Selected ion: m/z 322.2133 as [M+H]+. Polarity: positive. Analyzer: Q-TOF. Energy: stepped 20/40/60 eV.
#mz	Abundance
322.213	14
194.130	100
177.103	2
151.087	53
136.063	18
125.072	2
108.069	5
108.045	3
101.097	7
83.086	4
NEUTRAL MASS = 321.2052
PRECURSOR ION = C17H28N3O3+
FRAGMENTS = 194.130 C10H16N3O+; 151.087 C8H11N2O+; 136.063 C7H8N2O+
FORMULA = C17H27N3O3
RDBE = 6
GROUPS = amide; alcohol; methoxy; pyridine; piperazine
SMILES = CCC(CC)(CO)C(=O)N1CCN(c2ccc(OC)cn2)CC1
